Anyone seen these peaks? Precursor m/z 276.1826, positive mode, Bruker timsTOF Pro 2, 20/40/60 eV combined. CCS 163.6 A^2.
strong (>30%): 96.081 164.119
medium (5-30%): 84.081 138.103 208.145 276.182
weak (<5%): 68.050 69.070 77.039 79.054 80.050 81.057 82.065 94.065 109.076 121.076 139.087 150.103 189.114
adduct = [M+H]+
formula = C14H21N5O
groups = tertiary amine, pyrrolidine, pyrazole
smiles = CC(C)c1nc(CN2CCCC2Cn2cccn2)no1
